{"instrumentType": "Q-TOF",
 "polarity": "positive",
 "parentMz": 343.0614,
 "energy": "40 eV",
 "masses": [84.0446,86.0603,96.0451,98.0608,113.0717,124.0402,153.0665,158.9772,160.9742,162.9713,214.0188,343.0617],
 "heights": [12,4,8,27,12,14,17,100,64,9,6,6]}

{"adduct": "[M+H]+", "formula": "C15H16Cl2N2O3", "smiles": "Cc1nc(C)c(C(=O)N(CCO)Cc2ccc(Cl)c(Cl)c2)o1"}
